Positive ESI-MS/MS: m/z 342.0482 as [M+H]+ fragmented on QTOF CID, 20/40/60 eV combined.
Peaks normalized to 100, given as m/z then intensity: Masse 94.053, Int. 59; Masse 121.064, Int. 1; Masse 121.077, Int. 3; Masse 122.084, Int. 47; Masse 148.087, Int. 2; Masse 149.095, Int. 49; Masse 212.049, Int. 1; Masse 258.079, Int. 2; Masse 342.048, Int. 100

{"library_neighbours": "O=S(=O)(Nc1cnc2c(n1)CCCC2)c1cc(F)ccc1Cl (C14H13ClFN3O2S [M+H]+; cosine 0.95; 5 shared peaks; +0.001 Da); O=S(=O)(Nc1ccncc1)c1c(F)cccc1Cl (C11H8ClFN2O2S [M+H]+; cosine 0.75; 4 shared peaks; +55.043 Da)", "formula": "C14H13ClFN3O2S", "fragments": "122.084 C7H10N2+; 121.077 C7H9N2+; 94.053 C5H6N2+", "smiles": "O=S(=O)(Nc1cnc2c(n1)CCCC2)c1c(F)cccc1Cl"}
